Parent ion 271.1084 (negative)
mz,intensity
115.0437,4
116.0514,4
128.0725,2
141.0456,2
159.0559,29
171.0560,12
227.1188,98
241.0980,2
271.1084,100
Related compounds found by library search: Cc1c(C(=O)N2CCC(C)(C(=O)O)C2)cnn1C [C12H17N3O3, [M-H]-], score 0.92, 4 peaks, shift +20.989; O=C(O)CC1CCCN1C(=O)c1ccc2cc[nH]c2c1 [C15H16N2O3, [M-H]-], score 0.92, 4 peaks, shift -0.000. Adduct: [M-H]-. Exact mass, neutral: 272.1161. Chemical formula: C15H16N2O3. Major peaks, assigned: 227.1188 C14H15N2O-; 171.0560 C10H7N2O-; 159.0559 C9H7N2O-. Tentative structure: CC1(C(=O)O)CCN(C(=O)c2ccc3[nH]ccc3c2)C1. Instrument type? Bruker timsTOF Pro 2. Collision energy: 20/40/60 eV combined. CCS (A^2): 183.8.
